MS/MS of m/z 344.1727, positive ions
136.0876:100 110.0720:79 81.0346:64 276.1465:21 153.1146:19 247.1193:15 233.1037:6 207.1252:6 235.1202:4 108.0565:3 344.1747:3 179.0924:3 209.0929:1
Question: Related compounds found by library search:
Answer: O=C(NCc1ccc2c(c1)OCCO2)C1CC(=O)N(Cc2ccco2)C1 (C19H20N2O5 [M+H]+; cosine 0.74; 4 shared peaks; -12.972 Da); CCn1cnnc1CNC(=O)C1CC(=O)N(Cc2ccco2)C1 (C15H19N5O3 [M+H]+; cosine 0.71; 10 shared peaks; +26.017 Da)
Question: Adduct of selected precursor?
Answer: [M+H]+
Question: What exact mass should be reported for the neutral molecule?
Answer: 343.1644
Question: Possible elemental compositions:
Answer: C16H26ClN3O3 (-2.5 ppm), C17H21N5O3 (+2.9 ppm), C11H23F2N5O5 (-3.8 ppm), C13H25F3N3O2P (+5.2 ppm); 42 CHNOPSFCl formulas within 10 ppm
Question: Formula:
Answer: C17H21N5O3
Question: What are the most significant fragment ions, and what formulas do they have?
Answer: 276.1465 C13H18N5O2+, 153.1146 C7H13N4+, 136.0876 C7H10N3+, 110.0720 C5H8N3+, 81.0346 C5H5O+
Question: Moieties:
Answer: amide; lactam; furan
Question: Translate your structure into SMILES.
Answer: CC(NC(=O)C1CC(=O)N(Cc2ccco2)C1)c1nnc2n1CCC2
Question: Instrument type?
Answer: Bruker timsTOF Pro 2
Question: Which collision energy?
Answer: 40 eV
Question: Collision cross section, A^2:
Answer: 173.8
